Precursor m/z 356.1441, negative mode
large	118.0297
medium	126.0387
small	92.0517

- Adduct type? [M-H]-
- What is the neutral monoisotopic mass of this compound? 357.1511
- Candidate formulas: C17H17F2N7 (+0.1 ppm), C19H23N3O2S (+0.8 ppm), C16H24FN3O3S (-2.4 ppm), C12H24FN3O8 (-9.4 ppm); 66 CHNOPSFCl formulas within 10 ppm
- State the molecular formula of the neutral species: C19H23N3O2S
- Connectivity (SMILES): CCCc1ncc(C(=O)Nc2ccc(C(=O)NC3CCCC3)cc2)s1
- Which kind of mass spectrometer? Bruker timsTOF Pro 2
- CE: 60 eV
- Collision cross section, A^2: 203.4
